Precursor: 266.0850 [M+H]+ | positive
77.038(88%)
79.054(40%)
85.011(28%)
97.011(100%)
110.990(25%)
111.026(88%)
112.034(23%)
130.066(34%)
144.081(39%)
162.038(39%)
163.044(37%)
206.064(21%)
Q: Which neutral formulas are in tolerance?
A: C7H14F3NO6 (+1.5 ppm), C13H15NO3S (+1.7 ppm), C7H16N5O2PS (+5.6 ppm), C11H12FN5S (-7.6 ppm), C12H18Cl2FN (-8.7 ppm); 20 CHNOPSFCl formulas within 10 ppm
Q: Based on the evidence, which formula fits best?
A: C13H15NO3S
Q: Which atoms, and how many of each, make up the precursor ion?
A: C13H16NO3S+
Q: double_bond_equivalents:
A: 7
Q: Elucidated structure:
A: COC(=O)C(C)(C)c1nc(-c2ccco2)sc1C
Q: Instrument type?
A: Bruker timsTOF Pro 2
Q: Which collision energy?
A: 60 eV
Q: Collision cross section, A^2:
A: 155.1
